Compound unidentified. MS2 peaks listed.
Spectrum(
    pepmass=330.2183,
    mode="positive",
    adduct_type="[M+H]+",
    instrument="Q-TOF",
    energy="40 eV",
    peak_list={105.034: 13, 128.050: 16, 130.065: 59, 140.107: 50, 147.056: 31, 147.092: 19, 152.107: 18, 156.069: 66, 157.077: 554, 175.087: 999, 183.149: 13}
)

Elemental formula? C19H27N3O2
Assigned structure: N1(C(=O)c2cccnc2N2CCCC2)CCCC(OCC2CC2)C1
